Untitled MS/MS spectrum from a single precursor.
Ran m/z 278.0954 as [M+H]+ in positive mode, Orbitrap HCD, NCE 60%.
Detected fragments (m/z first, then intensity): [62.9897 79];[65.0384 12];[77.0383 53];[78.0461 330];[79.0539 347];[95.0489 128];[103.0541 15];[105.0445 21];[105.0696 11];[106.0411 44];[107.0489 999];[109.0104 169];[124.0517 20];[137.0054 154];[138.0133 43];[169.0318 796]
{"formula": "C13H15N3O2S", "smiles": "CS(=O)(=O)c1ccccc1Cn1cc(C2CC2)nn1"}
